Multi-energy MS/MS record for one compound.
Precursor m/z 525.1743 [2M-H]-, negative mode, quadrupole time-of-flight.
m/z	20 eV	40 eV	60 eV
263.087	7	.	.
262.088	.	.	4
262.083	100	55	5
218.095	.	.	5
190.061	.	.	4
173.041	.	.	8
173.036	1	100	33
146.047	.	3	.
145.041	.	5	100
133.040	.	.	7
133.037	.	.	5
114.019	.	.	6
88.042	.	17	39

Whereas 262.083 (C12H12N3O4-) is the most intense fragment under gentle conditions, 145.041 (C8H5N2O-) prevails under harsh ones.
MS2 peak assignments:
262.083 C12H12N3O4-, 173.036 C9H5N2O2-, 145.041 C8H5N2O-, 88.042 C3H6NO2-
Q: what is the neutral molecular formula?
C12H13N3O4
Canonical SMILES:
CC(NC(=O)Cn1c(=O)[nH]c2ccccc21)C(=O)O
